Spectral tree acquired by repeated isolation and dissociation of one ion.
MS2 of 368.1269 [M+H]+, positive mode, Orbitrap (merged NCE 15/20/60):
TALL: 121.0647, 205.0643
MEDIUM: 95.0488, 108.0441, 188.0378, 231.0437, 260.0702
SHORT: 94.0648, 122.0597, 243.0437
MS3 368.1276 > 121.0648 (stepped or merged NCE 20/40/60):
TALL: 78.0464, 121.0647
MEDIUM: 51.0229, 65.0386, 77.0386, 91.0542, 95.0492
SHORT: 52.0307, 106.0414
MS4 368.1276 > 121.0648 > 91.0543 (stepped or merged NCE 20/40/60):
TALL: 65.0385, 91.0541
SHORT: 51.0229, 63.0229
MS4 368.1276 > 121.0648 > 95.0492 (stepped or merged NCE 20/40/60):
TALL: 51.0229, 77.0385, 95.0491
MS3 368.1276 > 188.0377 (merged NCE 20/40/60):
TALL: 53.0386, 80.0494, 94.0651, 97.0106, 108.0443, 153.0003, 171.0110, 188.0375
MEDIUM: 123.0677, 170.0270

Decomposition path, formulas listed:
C16H22N3O5S+ -(C8H13N3O4S)-> C8H9O+ -(CH2O)-> C7H7+
C16H22N3O5S+ -(C8H13N3O4S)-> C8H9O+ -(C2H2)-> C6H7O+
C16H22N3O5S+ -(C9H12N2O2)-> C7H10NO3S+
Deduce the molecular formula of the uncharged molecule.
C16H21N3O5S
Report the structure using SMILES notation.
COc1ccc(CNC(=O)N2CC3(C2)C(C(N)=O)CCS3(=O)=O)cc1
